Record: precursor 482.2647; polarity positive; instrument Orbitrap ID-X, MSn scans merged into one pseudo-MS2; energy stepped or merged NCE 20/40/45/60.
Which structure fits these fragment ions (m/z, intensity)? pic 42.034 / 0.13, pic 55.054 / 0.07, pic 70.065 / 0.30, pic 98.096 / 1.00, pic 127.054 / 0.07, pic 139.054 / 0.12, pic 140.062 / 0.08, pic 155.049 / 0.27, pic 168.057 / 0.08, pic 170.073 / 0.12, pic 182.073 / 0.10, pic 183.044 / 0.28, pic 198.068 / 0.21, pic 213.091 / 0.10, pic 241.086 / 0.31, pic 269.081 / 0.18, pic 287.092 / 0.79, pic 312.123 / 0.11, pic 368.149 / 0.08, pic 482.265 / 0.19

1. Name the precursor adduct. [M+H]+
2. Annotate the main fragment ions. 312.123 C18H18NO4+; 269.081 C16H13O4+; 241.086 C15H13O3+; 198.068 C13H10O2+; 183.044 C12H7O2+; 98.096 C6H12N+; 70.065 C4H8N+; 42.034 C2H4N+
3. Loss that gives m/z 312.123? C9H18N2O
4. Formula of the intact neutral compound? C27H35N3O5
5. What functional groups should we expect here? amide, methoxy, tertiary amine, benzene ring, piperidine
6. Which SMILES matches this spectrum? CCC(=O)N1CCOc2c(cc(-c3cc(OC)cc(OC)c3)cc2C(=O)NC2CCCN(C)C2)C1
